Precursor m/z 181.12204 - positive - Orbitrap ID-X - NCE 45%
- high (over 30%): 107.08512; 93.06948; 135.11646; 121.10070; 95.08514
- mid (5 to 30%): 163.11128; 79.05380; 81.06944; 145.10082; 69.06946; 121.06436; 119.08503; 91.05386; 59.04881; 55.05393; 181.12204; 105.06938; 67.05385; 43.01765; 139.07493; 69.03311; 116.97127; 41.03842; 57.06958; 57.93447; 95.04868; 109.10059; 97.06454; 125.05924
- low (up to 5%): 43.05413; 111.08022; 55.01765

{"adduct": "[M+H]+", "neutral_mass": "180.1150", "precursor_ion": "C11H17O2+", "neutral_losses": "CH2O2 (formic acid (or H2O + CO)) to 135.11646; C3H6O2 (C3H6O2 (methyl acetate or propionic acid)) to 107.08512; C4H8O2 (C4H8O2) to 93.06948", "diagnostic_ions": "69.06946 = prenyl cation", "formula": "C11H16O2", "name": "Dihydroactinidiolide", "smiles": "CC1(C)CCCC2(C)OC(=O)C=C12", "reported_from": "Nicotiana tabacum, Vitis vinifera, Centipeda minima, Actinidia polygama and others"}
